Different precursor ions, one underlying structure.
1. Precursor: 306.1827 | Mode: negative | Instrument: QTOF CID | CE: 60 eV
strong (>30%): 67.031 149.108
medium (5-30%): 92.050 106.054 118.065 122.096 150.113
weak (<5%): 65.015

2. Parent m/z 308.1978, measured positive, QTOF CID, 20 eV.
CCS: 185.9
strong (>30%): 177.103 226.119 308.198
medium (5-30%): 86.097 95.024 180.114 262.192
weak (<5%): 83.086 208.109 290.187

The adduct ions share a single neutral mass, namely 307.1900 from 306.1827 as [M-H]-, 307.1905 from 308.1978 as [M+H]+.
Q: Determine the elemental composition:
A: C16H25N3O3
Q: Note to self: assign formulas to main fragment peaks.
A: from the [M-H]- precursor, 149.108 C9H13N2-; 118.065 C8H8N-; 106.054 C6H6N2-; 92.050 C6H6N-; 67.031 C3H3N2-
Q: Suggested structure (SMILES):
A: CC(C)(C)C(NC(=O)c1cnn(C2CCCCC2)c1)C(=O)O
